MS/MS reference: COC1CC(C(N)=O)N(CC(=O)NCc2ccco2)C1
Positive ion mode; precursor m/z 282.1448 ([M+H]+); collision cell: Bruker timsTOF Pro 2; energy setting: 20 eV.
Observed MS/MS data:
81.0347 : 6.5 / 100.0766 : 2.7 / 137.0717 : 3.8 / 157.0979 : 6.3 / 205.0979 : 2.5 / 237.1244 : 100.0 / 282.1459 : 3.8
Collision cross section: 166.9
